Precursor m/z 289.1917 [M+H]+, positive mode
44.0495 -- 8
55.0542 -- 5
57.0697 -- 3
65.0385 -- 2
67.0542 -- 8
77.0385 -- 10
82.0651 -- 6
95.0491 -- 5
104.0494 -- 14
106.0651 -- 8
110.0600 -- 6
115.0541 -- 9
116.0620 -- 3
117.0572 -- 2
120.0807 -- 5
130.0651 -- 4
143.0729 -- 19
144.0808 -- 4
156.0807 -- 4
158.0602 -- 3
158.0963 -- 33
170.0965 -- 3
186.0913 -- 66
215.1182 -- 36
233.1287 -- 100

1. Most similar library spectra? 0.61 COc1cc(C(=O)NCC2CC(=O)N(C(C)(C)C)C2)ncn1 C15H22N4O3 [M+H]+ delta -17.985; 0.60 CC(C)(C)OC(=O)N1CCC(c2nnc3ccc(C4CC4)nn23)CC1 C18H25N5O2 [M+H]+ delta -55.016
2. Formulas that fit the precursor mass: C14H25FN2O3 (-1.7 ppm), C17H24N2O2 (+2.2 ppm), C7H22F2N8O2 (+3.6 ppm); 6 CHNOPSFCl formulas within 5 ppm
3. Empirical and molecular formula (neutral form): C17H24N2O2
4. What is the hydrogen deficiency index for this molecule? 7
5. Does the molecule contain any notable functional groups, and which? ester; secondary amine; aniline nitrogen; benzene ring; pyrrolidine
6. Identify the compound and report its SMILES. CC(C)(C)OC(=O)C12CNCC1CN(c1ccccc1)C2
7. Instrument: Orbitrap ID-X, MSn scans merged into one pseudo-MS2
8. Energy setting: stepped or merged NCE 15/20/30/40/60
